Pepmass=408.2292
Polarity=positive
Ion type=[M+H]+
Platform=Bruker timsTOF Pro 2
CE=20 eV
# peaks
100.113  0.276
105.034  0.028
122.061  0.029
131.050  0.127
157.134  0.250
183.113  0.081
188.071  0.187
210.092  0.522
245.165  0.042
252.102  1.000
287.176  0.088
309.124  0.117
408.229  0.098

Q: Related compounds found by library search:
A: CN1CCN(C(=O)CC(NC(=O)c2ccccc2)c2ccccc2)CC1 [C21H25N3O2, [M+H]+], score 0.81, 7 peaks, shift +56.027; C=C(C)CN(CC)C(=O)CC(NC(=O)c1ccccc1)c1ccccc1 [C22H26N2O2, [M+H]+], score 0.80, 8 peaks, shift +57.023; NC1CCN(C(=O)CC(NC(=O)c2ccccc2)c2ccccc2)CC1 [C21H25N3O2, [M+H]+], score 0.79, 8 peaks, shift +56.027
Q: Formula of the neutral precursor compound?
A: C24H29N3O3
Q: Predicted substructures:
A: amide; benzene ring
Q: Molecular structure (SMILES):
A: O=C(CC(NC(=O)c1ccccc1)c1ccccc1)NCC(=O)NC1CCCCC1
